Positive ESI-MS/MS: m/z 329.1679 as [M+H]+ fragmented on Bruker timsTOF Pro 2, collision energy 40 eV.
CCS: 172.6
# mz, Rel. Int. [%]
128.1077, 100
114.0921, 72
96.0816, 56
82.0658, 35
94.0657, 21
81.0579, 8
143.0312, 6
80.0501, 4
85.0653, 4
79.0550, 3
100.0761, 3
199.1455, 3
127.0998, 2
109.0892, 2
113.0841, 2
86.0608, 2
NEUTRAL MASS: 328.1598
FORMULA: C16H22F2N2O3
GROUPS: amide; methoxy; tertiary amine; benzene ring; pyrrolidine; aryl fluoride
SMILES: COC1CC(CN(C)C(=O)COc2ccc(F)cc2F)N(C)C1
